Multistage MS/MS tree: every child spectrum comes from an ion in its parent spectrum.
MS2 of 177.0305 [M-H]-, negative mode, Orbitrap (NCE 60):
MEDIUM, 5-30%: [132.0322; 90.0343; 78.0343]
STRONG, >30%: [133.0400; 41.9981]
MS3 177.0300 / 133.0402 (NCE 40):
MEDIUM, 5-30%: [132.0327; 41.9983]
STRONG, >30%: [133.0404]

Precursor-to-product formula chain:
C8H5N2O3-, minus CO2 gives C7H5N2O-
What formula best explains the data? C8H6N2O3. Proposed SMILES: O=C(O)c1cccc2[nH]c(=O)[nH]c12.
